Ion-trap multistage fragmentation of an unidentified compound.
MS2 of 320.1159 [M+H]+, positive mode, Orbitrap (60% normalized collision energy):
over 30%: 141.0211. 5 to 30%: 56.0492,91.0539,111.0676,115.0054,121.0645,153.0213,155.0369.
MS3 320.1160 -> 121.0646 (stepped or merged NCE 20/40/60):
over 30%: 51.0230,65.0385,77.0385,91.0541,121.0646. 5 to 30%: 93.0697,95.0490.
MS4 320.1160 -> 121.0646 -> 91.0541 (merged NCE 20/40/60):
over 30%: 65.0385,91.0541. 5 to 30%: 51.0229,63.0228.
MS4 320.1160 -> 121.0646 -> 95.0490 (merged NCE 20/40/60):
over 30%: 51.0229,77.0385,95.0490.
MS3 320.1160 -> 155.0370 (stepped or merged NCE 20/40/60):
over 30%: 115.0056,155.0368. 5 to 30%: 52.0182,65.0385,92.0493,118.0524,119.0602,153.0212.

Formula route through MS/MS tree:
C16H19ClN3O2+ -(C8H10ClN3O)-> C8H9O+ -(CH2O)-> C7H7+
C16H19ClN3O2+ -(C8H10ClN3O)-> C8H9O+ -(C2H2)-> C6H7O+
C16H19ClN3O2+ -(C9H11NO2)-> C7H8ClN2+
FORMULA	C16H18ClN3O2
SMILES	c1ccc(OCC(=O)N2CC(Cn3cc(Cl)cn3)C2)cc1C
